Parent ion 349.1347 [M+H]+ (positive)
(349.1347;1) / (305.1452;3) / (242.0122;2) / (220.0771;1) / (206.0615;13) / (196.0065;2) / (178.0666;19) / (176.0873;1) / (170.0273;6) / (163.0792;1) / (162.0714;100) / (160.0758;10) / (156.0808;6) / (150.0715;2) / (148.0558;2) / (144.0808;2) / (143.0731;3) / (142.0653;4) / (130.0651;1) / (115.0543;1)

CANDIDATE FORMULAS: C21H17FN2O2 (+0.1 ppm), C15H22ClF5O (-1.5 ppm), C13H21FN4O4S (+1.9 ppm), C12H23ClF2N2O5 (+3.1 ppm), C17H26Cl2O3 (+4.4 ppm); 44 CHNOPSFCl formulas within 5 ppm
FORMULA: C21H17FN2O2
FRAGMENTS: 206.0615 C11H9FNO2+, 178.0666 C10H9FNO+, 162.0714 C10H9FN+, 160.0758 C10H10NO+, 156.0808 C11H10N+
SMILES: Cc1c(Cc2ccc3ccccc3n2)c2cc(F)ccc2n1CC(=O)O
INSTRUMENT: Orbitrap ID-X
COLLISION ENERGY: NCE 45%
